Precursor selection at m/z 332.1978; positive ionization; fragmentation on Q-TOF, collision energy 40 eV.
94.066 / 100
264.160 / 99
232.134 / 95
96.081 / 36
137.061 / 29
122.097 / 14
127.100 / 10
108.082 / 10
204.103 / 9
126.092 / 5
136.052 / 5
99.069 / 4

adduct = [M+H]+
formula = C18H25N3O3
groups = methoxy, tertiary amine, benzene ring, pyrrolidine, imidazole
smiles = O(CC)c1ccccc1OCCN1CC(OC)CC1c1ncc[nH]1
